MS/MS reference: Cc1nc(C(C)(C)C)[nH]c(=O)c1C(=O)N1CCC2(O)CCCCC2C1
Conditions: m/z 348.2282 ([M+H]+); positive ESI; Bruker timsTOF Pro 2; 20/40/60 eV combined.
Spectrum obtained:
strong (>30%): 193.098 [C10H13N2O2+] 222.124 [C11H16N3O2+] 330.218 [C19H28N3O2+]
medium (5-30%): 84.081 [C5H10N+] 93.071 [C7H9+] 110.024 121.102 [C9H13+] 125.108 [C7H13N2+] 210.124 [C10H16N3O2+] 348.228 [C19H30N3O3+]
weak (<5%): 77.039 [C6H5+] 79.054 [C6H7+] 138.129 [C9H16N+] 211.123
CCS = 188.8
